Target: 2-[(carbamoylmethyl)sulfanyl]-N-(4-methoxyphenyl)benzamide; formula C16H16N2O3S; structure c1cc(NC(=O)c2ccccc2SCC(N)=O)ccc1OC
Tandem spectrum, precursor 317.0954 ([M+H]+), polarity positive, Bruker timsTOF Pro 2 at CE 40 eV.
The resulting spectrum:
strong [> 30 %]: 137.0058 [C7H5OS+] 152.0168 [C7H6NOS+]
medium [5–30 %]: 109.0103 [C6H5S+] 122.0604 [C7H8NO+] 136.0762
weak [≤ 5 %]: 151.0216 [C8H7OS+] 166.0326 [C8H8NOS+] 258.0598 [C14H12NO2S+]
